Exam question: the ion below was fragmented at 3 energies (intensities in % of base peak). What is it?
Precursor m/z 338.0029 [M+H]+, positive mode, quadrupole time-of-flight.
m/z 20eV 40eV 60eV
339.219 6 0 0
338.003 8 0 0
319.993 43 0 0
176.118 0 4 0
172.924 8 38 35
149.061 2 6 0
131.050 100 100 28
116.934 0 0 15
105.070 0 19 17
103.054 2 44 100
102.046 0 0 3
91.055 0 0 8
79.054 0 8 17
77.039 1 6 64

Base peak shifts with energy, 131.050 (C9H7O+) first, then 103.054 (C8H7+) at the top of the ramp.
{"fragments": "319.993 C14H11BrNO3+; 172.924 C5H2BrO2+; 131.050 C9H7O+; 116.934 C3H2Br+; 105.070 C8H9+; 103.054 C8H7+; 79.054 C6H7+; 77.039 C6H5+", "formula": "C14H12BrNO4", "smiles": "O=C(O)c1ccc(CCNC(=O)c2ccc(Br)o2)cc1"}
